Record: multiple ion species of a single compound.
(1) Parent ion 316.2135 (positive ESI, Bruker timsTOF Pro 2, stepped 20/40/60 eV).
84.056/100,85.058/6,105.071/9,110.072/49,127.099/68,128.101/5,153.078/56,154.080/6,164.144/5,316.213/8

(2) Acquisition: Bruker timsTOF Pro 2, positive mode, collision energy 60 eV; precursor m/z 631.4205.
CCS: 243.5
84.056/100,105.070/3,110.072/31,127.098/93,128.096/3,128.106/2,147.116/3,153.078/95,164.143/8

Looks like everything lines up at 315.2062 from 316.2135 as [M+H]+, 315.2066 from 631.4205 as [2M+H]+ neutral.
Suggest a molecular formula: C17H25N5O. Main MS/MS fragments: from the [2M+H]+ precursor, 164.143 C11H18N+; 153.078 C6H9N4O+; 127.098 C5H11N4+; 110.072 C5H8N3+; 84.056 C3H6N3+. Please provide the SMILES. Cn1cnnc1C(C)NC(=O)NCC(C)(C)c1ccccc1C.
